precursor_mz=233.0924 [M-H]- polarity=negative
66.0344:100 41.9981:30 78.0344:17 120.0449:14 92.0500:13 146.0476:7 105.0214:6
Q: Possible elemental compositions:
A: C7H15ClN6O (+0.4 ppm), C6H15N6O2P (+1.1 ppm), C10H16F2N2S (-2.3 ppm), C12H14N2O3 (-3.3 ppm), C12H17ClF2 (+4.2 ppm); 6 CHNOPSFCl formulas within 5 ppm
Q: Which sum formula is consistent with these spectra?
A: C12H14N2O3
Q: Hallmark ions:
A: 41.9981 = cyanate
Q: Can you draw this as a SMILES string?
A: CC1(NC(=O)c2cccc(C(=O)O)n2)CCC1
Q: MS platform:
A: Orbitrap ID-X
Q: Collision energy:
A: 60% (normalized)
